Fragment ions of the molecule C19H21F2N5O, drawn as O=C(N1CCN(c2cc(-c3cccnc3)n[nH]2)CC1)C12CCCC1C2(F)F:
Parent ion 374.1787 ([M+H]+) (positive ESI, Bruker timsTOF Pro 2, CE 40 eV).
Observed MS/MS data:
M/Z	RA	annotation
95.0496	40	C6H7O+
97.0452	11	C6H6F+
105.0339	11	C7H5O+
117.0537	8
118.0656	5	C8H8N+
125.0401	28	C7H6FO+
145.0462	5	C7H7F2O+
173.0832	28
187.0980	10	C10H11N4+
227.1168	6
228.1246	22	C12H14N5+
230.1403	41	C12H16N5+
324.1822	100	C18H22N5O+
334.1669	9	C19H20N5O+
354.1728	27	C19H21FN5O+
374.1785	26	C19H22F2N5O+
Collision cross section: 198.9
